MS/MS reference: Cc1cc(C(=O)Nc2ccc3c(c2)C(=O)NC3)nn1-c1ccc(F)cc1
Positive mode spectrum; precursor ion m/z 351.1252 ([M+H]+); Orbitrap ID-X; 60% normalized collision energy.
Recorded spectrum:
x 58.0649 | abundance 4 / x 107.0291 | abundance 3 / x 128.0496 | abundance 2 / x 134.0399 | abundance 27 / x 136.0556 | abundance 3 / x 148.0555 | abundance 16 / x 160.0430 | abundance 66 / x 174.0589 | abundance 5
x 175.0500 | abundance 3 / x 175.0668 | abundance 5 / x 203.0618 | abundance 4 / x 221.0721 | abundance 100
